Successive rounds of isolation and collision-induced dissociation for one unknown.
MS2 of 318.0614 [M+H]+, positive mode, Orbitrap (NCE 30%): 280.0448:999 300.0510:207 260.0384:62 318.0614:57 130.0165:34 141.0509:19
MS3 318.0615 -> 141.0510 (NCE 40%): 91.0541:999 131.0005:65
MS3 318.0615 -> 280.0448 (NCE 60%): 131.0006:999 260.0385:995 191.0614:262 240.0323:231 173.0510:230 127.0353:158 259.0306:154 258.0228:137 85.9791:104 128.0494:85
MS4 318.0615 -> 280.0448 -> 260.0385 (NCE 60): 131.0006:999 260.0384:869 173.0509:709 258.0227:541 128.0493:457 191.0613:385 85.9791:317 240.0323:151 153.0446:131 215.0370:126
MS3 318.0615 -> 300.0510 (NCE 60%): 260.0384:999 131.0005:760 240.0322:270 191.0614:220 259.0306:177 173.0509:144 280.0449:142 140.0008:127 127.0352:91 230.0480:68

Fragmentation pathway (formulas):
C13H12ClF3N3O+ -(C5H5ClFN3O)-> C8H7F2+
C13H12ClF3N3O+ -(FH3O)-> C13H9ClF2N3+ -(FH)-> C13H8ClFN3+
C13H12ClF3N3O+ -(H2O)-> C13H10ClF3N3+
1. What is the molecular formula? C13H11ClF3N3O
2. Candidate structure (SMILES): c1ccc(C(O)(CNc2ncc(Cl)cn2)C(F)(F)F)cc1
